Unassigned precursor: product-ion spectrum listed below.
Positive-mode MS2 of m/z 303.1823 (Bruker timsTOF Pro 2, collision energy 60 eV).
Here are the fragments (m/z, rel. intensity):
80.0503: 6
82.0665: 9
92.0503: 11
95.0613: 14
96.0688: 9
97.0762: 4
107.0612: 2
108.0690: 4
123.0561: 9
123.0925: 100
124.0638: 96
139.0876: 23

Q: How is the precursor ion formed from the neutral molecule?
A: [M+H]+
Q: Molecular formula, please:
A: C16H22N4O2
Q: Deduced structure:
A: COc1ccc(C)nc1NC(=O)CC(C)c1c(C)n[nH]c1C
